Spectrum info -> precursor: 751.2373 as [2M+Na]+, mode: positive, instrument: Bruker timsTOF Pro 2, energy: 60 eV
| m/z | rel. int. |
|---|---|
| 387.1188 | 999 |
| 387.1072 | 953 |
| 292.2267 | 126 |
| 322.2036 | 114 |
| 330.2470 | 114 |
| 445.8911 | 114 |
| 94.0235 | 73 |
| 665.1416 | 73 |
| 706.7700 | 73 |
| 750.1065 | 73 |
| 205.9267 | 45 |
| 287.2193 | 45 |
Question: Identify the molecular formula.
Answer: C18H18F2N2O4
Question: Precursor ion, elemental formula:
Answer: C36H36F4N4NaO8+
